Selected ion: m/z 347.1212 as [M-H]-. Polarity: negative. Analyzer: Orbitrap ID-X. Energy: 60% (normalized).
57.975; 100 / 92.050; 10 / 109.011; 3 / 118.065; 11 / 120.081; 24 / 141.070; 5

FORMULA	C21H20N2OS
FRAGMENTS	120.081 C8H10N-, 118.065 C8H8N-, 57.975 CNS-
GROUPS	amide, aniline nitrogen, benzene ring
SMILES	CCN(C(=S)NC(=O)Cc1cccc2ccccc12)c1ccccc1
